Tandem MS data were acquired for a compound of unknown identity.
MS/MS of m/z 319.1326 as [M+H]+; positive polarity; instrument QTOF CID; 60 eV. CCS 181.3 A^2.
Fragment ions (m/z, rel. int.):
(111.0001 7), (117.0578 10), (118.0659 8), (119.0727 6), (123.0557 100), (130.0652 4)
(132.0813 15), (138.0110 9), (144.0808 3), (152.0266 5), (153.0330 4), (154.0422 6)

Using [M+H]+, the arithmetic 319.1326 - 1.0073 gives 318.1253 Da for M.
Considering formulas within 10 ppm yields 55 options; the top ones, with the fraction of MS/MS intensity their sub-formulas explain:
C11H16F2N6O3 +0.4 ppm, 100%
C16H19ClN4O +1.8 ppm, 100%
C15H19N4O2P +2.4 ppm, 100%
C14H15FN6O2 +4.0 ppm, 100%
While C16H19ClN4O and C11H16F2N6O3 explain an equal share of the peaks, the assignment goes to C16H19ClN4O (+1.8 ppm, RDBE 9).
Fragment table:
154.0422 C8H9ClN+, loss of C8H11N3O
138.0110 C7H5ClN+, loss of C9H15N3O
132.0813 C9H10N+, loss of C7H10ClN3O
123.0557 C6H7N2O+, loss of C10H13ClN2
118.0659 C8H8N+, loss of C8H12ClN3O
117.0578 C8H7N+, loss of C8H13ClN3O
111.0001 C6H4Cl+, loss of C10H16N4O
Candidate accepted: Cc1cc(C(=O)N2CCN(c3ccc(Cl)cc3)CC2)n(C)n1, C16H19ClN4O.
